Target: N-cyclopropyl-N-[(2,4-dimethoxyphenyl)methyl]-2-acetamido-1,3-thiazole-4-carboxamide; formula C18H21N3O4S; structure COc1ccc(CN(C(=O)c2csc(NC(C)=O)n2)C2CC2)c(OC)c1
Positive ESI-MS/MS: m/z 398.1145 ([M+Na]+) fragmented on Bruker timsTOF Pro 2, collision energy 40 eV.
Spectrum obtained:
Mass: 91.055; 121.064; 121.068; 123.080; 151.076; 164.003; 191.998; 192.032; 205.042; 220.029; 398.113
I(rel): 3; 13; 14; 2; 100; 13; 2; 8; 4; 6; 3
label: C7H7+; C8H9O+; -; C8H11O+; C9H11O2+; -; C8H4N2O2S+; -; -; C10H8N2O2S+; C18H21N3NaO4S+
